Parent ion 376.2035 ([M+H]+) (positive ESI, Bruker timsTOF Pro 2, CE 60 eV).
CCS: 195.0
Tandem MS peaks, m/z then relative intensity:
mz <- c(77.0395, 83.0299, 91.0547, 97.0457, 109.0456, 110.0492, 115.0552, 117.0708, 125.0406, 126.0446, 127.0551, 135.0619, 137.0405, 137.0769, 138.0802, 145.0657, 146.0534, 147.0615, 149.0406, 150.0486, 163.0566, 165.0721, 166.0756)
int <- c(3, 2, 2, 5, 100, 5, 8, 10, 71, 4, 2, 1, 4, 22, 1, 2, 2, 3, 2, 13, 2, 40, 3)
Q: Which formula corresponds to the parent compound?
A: C20H26FN3O3
Q: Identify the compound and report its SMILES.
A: CC(C)(C)c1noc(CCCC(=O)NC2CCCOc3cc(F)ccc32)n1
